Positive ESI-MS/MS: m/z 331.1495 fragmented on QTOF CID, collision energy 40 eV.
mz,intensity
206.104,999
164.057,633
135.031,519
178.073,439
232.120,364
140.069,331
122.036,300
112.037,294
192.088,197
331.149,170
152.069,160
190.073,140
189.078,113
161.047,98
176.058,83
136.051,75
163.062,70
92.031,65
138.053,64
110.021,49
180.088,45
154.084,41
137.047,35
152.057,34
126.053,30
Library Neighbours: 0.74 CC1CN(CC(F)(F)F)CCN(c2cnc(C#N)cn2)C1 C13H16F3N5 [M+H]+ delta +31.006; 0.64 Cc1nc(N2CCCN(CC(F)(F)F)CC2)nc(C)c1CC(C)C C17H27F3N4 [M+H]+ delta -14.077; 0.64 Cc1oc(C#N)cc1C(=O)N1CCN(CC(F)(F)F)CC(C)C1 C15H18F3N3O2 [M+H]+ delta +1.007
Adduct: [M+H]+
Formula: C13H17F3N6O
Fragments: 206.104 C9H12N5O+, 164.057 C6H6N5O+, 135.031 C5H3N4O+
Smiles: CC1CN(CC(F)(F)F)CCN(c2nc(=O)c3cn[nH]c3[nH]2)C1
